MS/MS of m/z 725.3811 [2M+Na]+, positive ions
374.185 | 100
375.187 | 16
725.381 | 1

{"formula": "C21H25N3O2", "fragments": "374.185 C21H25N3NaO2+", "rdbe": "11", "instrument": "Bruker timsTOF Pro 2", "collision_energy": "20 eV", "ccs": "278.8"}
